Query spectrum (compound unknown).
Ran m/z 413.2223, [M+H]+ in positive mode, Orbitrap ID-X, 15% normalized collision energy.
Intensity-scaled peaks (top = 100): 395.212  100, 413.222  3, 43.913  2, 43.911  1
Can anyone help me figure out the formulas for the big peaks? 395.212 C27H27N2O+. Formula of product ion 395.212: C27H27N2O+. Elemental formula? C27H28N2O2. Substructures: alcohol; benzene ring; imidazole. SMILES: CC(C)Oc1ccc(-n2cnc3cc(C=Cc4ccc(C(C)(C)O)cc4)ccc32)cc1. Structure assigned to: (E)-LHF-535.
